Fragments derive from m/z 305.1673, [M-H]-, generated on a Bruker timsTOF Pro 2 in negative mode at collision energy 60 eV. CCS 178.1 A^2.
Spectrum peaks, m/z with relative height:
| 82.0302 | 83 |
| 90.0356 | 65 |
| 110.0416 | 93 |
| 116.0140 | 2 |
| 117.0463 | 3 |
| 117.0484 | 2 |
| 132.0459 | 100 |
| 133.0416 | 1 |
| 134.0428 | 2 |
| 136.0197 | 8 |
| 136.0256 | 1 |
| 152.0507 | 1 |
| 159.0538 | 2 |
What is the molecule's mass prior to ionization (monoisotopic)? 306.1744
Precursor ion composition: C17H22FN2O2-
Key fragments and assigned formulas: 132.0459 C8H6NO-, 110.0416 C6H5FN-, 82.0302 C4H4NO-
Annotation, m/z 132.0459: C8H6NO-
What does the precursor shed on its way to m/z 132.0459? C9H16FNO
Molecular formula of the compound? C17H23FN2O2
Sum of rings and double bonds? 7
Structural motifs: amide; benzene ring; aryl fluoride
Translate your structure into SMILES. CC(=O)Nc1ccc(F)c(C(=O)NCCCC2CCCC2)c1
